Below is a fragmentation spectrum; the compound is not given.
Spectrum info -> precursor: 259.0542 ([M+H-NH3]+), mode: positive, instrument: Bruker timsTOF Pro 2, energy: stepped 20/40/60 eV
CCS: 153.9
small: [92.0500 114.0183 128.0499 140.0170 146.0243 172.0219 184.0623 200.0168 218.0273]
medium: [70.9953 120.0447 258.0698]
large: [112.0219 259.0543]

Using [M+H-NH3]+, the arithmetic 259.0542 + 16.0193 gives 275.0735 Da for M.
Got 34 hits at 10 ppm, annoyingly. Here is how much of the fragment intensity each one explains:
C10H14FN3O3S -1.9 ppm, 82%
C13H13N3O2S +2.3 ppm, 90%
C10H17N3O2S2 -10.0 ppm, 79%
Scoring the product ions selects C13H13N3O2S (mass error +2.3 ppm, RDBE 9).
Reading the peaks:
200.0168 C11H6NOS+, loss of C2H5NO
120.0447 C7H6NO+, loss of C6H5NOS
112.0219 C5H6NS+, loss of C8H5NO2
92.0500 C6H6N+, loss of C7H5NO2S
Assigned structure Cc1nc(CC(=O)Nc2ccccc2C(N)=O)cs1; molecular formula C13H13N3O2S.
